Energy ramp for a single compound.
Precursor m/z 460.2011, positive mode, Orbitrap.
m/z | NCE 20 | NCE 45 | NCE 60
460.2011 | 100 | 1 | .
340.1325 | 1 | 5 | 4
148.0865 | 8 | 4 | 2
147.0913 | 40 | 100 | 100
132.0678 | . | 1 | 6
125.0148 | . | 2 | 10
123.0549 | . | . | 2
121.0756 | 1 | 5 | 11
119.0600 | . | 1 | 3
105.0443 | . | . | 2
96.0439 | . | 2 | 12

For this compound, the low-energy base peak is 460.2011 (C25H27ClN7+) and the high-energy base peak is 147.0913 (C9H11N2+).
Identify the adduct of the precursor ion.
[M+H]+
What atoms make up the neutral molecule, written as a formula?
C25H26ClN7
Is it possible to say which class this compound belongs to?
Diazinanes / Piperazines
What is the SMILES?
Clc1ccc(Cc2nc3nc4c(c(N5CCN(c6ccccn6)CC5)n3n2)CCCC4)cc1
Annotated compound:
1-{2-[(4-CHLOROPHENYL)METHYL]-5H,6H,7H,8H-[1,2,4]TRIAZOLO[3,2-B]QUINAZOLIN-9-YL}-4-(PYRIDIN-2-YL)PIPERAZINE
